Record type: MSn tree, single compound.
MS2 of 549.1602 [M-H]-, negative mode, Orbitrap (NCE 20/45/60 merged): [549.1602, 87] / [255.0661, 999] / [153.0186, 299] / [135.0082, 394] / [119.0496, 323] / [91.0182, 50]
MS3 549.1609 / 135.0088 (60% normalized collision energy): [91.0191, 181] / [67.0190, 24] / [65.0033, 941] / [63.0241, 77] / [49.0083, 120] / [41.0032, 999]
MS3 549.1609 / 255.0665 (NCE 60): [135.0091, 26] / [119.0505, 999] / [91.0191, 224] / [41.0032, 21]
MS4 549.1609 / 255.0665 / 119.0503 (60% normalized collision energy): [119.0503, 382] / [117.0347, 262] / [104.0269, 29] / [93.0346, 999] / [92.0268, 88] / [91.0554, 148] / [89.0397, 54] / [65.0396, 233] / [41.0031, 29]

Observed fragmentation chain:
C26H29O13-, minus C19H26O10 gives C7H3O3-
C26H29O13-, minus C11H18O9 gives C15H11O4-, minus C7H4O3 gives C8H7O-
1. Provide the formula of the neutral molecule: C26H30O13
2. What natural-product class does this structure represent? Shikimates and Phenylpropanoids > Flavonoids > Flavanones
3. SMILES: C1(=O)CC(c2ccc(OC3OC(CO)C(O)C(O)C3OC3OCC(O)(CO)C3O)cc2)Oc2cc(O)ccc21
4. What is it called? Liquiritin apioside
